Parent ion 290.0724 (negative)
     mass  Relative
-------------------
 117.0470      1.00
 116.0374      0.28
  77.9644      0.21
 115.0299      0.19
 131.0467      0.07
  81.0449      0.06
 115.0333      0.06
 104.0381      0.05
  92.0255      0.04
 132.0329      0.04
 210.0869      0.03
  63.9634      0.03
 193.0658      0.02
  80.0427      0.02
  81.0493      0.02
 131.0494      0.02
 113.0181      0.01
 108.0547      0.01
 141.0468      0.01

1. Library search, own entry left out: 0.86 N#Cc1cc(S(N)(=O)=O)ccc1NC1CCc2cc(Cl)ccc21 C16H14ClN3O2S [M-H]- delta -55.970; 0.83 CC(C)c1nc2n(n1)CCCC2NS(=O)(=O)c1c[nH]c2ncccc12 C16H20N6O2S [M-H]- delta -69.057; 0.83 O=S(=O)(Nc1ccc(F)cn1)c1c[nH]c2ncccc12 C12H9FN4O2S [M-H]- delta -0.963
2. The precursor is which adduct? [M-H]-
3. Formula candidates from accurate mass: C7H16F3N5S2 (-0.8 ppm), C12H13N5O2S (+2.3 ppm), C10H15FN3O4P (+4.3 ppm), C9H17ClF3N3S (+4.5 ppm), C19H14ClN (-6.2 ppm); 41 CHNOPSFCl formulas within 10 ppm
4. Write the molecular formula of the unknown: C12H13N5O2S
5. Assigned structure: Cn1cc(CNc2ccc(S(N)(=O)=O)cc2C#N)cn1
6. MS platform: Bruker timsTOF Pro 2
7. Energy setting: 60 eV
8. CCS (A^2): 170.5
